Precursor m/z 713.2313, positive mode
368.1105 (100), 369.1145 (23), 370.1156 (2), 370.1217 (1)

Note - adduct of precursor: [2M+Na]+. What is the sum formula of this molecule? C18H19NO6. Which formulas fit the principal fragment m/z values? 368.1105 C18H19NNaO6+. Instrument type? Bruker timsTOF Pro 2. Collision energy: 20 eV. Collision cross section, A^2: 243.8.
